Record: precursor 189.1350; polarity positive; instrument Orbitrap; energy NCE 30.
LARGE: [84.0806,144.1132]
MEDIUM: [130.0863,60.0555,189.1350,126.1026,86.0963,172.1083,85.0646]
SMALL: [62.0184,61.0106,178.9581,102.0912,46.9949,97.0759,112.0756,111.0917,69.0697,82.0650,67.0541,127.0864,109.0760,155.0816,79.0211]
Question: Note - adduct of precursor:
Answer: [M+H]+
Question: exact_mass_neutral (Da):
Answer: 188.1273
Question: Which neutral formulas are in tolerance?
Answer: C7H16N4O2 (+2.1 ppm)
Question: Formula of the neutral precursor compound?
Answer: C7H16N4O2
Question: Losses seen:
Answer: H3N (ammonia) to 172.1083
Question: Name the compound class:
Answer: Organic acids and derivatives > Carboxylic acids and derivatives > Amino acids, peptides, and analogues
Question: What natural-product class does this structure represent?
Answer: Amino acids and Peptides > Small peptides > Aminoacids
Question: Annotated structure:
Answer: C(CCN=C(N)N)CC(N)C(=O)O
Question: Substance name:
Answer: L-Homoarginine
Question: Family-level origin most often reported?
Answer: Fabaceae
